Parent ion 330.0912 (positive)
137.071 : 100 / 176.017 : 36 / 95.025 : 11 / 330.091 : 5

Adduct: [M+H]+
Formula: C16H15N3O3S
Smiles: CC(C)n1ccc(C(=O)Nc2ccc3sc(C(=O)O)cc3c2)n1
Instrument: Bruker timsTOF Pro 2
Collision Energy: 20 eV
Ccs: 183.4
